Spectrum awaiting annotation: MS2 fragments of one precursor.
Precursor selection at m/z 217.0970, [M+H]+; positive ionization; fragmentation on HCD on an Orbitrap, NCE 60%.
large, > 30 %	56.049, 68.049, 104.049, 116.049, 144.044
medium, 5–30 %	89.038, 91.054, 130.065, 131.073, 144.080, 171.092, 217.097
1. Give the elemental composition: C12H12N2O2
2. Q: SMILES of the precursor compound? CCc1[nH]c(-c2ccccc2)nc1C(=O)O
